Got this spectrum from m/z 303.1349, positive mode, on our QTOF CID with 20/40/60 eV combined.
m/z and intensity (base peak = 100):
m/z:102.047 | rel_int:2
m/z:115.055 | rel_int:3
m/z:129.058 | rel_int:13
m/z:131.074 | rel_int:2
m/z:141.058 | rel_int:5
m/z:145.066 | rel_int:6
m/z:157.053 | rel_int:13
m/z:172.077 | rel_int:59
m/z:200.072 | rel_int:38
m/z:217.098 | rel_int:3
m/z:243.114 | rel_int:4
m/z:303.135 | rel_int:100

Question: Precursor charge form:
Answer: [M+H]+
Question: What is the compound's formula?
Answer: C16H18N2O4
Question: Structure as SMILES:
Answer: COc1ccc2cc(C(=O)NC(C)CC(=O)O)c(C)nc2c1
